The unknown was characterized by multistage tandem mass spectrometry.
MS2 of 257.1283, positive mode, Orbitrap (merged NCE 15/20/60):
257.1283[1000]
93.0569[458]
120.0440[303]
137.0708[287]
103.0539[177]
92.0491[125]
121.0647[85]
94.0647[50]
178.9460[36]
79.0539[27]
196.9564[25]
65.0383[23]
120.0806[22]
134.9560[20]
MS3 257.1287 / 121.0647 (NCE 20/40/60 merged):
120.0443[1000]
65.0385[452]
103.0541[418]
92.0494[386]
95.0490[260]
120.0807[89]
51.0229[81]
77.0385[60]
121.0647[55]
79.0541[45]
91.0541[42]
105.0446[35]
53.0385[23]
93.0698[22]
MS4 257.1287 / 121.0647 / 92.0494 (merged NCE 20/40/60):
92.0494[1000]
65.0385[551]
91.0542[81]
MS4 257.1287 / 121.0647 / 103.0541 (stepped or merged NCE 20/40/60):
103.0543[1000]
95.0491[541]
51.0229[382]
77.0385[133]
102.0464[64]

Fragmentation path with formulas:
C15H17N2O2+, minus C7H8N2O gives C8H9O+, minus H2O gives C8H7+
1. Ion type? [M+H]+
2. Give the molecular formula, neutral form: C15H16N2O2
3. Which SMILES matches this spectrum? O=C(Cc1cccnc1)NC(CO)c1ccccc1
